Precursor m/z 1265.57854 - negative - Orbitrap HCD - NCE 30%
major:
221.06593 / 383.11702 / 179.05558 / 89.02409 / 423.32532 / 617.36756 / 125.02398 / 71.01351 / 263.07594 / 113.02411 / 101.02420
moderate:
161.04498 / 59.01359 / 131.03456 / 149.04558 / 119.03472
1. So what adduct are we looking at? [M-H]-
2. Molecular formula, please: C59H94O29
3. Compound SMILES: CC1(C)CCC2(C(=O)OC3OC(COC4OC(CO)C(O)C(O)C4OC4OC(CO)C(O)C(O)C4O)C(O)C(OC4OC(CO)C(O)C(O)C4O)C3O)CCC3(C)C(=CCC4C5(C)CCC(OC6OCC(O)C(O)C6O)C(C)(C(=O)O)C5CCC43C)C2C1
4. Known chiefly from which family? Caryophyllaceae
